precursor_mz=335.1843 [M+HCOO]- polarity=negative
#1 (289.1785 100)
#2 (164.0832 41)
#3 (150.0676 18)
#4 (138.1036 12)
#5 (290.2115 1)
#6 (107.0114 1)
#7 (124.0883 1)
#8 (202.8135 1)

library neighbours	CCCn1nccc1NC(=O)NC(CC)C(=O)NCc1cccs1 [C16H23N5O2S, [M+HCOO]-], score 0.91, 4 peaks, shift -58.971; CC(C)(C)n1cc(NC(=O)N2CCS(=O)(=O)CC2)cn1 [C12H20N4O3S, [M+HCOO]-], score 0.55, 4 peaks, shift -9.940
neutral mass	290.1855
candidate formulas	C16H25F3O (+1.2 ppm), C14H22N6O (+2.0 ppm), C13H27ClN4O (-4.3 ppm), C16H31ClS (+9.0 ppm); 13 CHNOPSFCl formulas within 10 ppm
formula	C14H22N6O
fragments	289.1785 C14H21N6O-, 164.0832 C8H10N3O-, 150.0676 C7H8N3O-, 138.1036 C7H12N3-
groups	urea, pyrazole
smiles	Cc1nn(C)c(C)c1NC(=O)Nc1cnn(CC(C)C)c1
name	3-[1-(2-methylpropyl)-1H-pyrazol-4-yl]-1-(1,3,5-trimethyl-1H-pyrazol-4-yl)urea
instrument	Bruker timsTOF Pro 2
collision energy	20 eV
ccs	191.8
